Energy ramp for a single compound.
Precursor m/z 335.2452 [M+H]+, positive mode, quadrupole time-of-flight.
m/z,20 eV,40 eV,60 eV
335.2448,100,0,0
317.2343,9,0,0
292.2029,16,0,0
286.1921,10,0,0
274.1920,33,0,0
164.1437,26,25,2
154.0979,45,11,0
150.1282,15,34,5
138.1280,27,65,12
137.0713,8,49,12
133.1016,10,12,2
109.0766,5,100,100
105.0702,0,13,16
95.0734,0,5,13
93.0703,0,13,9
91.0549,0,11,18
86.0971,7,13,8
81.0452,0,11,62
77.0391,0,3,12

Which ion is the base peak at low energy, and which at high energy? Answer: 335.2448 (C18H31N4O2+) and 109.0766 (C6H9N2+), respectively.
Fragmentation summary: 292.2029 C16H26N3O2+, 274.1920 C16H24N3O+, 164.1437 C11H18N+, 154.0979 C7H12N3O+, 150.1282 C10H16N+, 138.1280 C9H16N+, 137.0713 C7H9N2O+, 133.1016 C10H13+
What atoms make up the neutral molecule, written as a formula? C18H30N4O2
Connectivity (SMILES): CCn1ccc(CC(=O)NC2CC3(CC2O)CN(C)C3C(C)C)n1
